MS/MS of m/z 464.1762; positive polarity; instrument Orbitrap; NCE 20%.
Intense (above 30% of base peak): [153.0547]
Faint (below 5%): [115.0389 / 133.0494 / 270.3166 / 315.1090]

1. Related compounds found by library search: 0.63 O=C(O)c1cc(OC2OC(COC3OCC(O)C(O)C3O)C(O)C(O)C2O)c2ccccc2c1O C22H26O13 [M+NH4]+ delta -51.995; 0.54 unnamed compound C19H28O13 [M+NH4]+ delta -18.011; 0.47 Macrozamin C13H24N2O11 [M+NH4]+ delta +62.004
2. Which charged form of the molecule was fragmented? [M+NH4]+
3. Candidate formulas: C19H26O12 (-0.1 ppm), C16H29ClF5O4P (+2.6 ppm), C18H29F3O5S2 (+3.4 ppm); 134 CHNOPSFCl formulas within 5 ppm
4. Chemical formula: C19H26O12
5. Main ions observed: 315.1090 C14H19O8+, 153.0547 C8H9O3+
6. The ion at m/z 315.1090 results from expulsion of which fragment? C5H11NO4
7. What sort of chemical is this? Organic oxygen compounds > Organooxygen compounds > Carbohydrates and carbohydrate conjugates
8. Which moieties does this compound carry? ketone, phenol, alcohol, glycoside, benzene ring
9. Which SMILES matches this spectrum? CC(=O)c1ccc(OC2OCC(O)C(O)C2OC2(CO)OC(CO)C(O)C2O)c(O)c1
